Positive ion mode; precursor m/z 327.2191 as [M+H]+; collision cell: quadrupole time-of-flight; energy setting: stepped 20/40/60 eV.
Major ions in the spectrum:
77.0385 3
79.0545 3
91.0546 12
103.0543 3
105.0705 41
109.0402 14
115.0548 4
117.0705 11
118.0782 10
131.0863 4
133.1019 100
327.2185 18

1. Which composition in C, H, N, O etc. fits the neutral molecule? C19H26N4O
2. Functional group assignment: amide, tertiary amine, benzene ring, piperazine, pyrazole
3. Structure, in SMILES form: CC(C)c1ccc(CN2CCN(C(=O)c3cnn(C)c3)CC2)cc1
